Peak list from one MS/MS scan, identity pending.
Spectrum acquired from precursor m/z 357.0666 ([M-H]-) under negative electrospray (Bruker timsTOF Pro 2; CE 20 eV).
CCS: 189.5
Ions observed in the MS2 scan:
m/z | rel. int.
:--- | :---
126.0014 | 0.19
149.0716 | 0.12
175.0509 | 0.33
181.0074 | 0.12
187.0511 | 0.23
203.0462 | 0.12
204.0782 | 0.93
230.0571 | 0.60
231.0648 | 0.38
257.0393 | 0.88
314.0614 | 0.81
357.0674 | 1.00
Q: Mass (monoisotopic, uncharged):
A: 358.0736
Q: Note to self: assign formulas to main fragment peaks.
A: 230.0571 C11H8N3O3-; 204.0782 C10H10N3O2-; 203.0462 C10H7N2O3-; 181.0074 C7H5N2O2S-; 149.0716 C8H9N2O-
Q: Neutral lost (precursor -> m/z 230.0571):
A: C5H5NOS
Q: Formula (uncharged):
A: C16H14N4O4S
Q: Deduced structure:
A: N(C(=O)Cn1nc(-c2cccs2)oc1=O)c1cccc(C(=O)NC)c1
Q: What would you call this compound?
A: N-methyl-3-{2-[2-oxo-5-(thiophen-2-yl)-2,3-dihydro-1,3,4-oxadiazol-3-yl]acetamido}benzamide
